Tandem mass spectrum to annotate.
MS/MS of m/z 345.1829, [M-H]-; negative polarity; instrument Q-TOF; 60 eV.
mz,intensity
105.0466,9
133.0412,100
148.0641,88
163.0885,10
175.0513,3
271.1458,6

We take [M-H]-, so the intact neutral weighs 345.1829 + 1.0073 = 346.1902 Da.
Mass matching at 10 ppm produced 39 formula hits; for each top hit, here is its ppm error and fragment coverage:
C12H26N8O2S +0.7 ppm, 98%
C19H26N2O4 +2.7 ppm, 100%
C17H23FN6O -4.5 ppm, 100%
C13H27N6O3P +5.6 ppm, 100%
Tie-break: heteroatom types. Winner C19H26N2O4 (+2.7 ppm, RDBE 8); runner-up C17H23FN6O needs more element kinds.
Explaining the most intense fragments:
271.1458 C16H19N2O2-, loss of C3H6O2
175.0513 C9H7N2O2-, loss of C10H18O2
163.0885 C9H11N2O-, loss of C10H14O3
148.0641 C8H8N2O-, loss of C11H17O3
These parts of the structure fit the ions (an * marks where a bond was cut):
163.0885 *Nc1ccc(N(C)C(C)=O)cc1
Assigned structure c1cc(NC(=O)CC2(C(=O)O)CCCCCC2)ccc1N(C)C(C)=O; molecular formula C19H26N2O4.
